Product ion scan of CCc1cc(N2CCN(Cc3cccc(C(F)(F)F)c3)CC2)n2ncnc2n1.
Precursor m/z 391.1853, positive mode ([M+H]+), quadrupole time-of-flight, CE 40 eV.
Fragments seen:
+++ [above 30% of base peak] | 159.043 [C8H6F3+] 190.110 [C9H12N5+]
++ [5-30%] | 123.068 202.085 [C10H11F3N+] 348.144 [C17H17F3N5+] 391.186 [C19H22F3N6+]
+ [below 5%] | 109.045 [C7H6F+] 164.094 [C7H10N5+]
